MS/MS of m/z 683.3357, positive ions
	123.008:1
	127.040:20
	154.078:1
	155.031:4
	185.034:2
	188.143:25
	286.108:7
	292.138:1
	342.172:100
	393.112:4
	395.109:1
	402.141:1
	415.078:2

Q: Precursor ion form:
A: [2M+H]+
Q: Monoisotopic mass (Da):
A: 341.1627
Q: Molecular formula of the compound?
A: C20H23NO4
Q: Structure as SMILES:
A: COc1coc(C(=O)N2CCc3ccc(C(C)(C)C)cc3C2)cc1=O
Q: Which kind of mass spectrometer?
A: Bruker timsTOF Pro 2
Q: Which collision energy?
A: 60 eV
Q: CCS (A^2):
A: 265.4
